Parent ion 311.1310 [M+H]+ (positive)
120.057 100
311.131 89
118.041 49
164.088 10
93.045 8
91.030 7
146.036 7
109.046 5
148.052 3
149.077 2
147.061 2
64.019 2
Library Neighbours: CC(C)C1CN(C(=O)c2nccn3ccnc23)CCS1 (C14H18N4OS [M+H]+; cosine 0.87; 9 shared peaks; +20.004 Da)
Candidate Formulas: C17H15FN4O (+2.4 ppm), C9H16F6N4O (+2.9 ppm), C18H24Cl2 (-5.7 ppm), C10H12F2N10 (+7.3 ppm); 38 CHNOPSFCl formulas within 10 ppm
Formula: C17H15FN4O
Smiles: O=C(c1nccn2ccnc12)N1CCC(c2ccccc2F)C1
Instrument: Bruker timsTOF Pro 2
Collision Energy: 20/40/60 eV combined
Ccs: 172.5
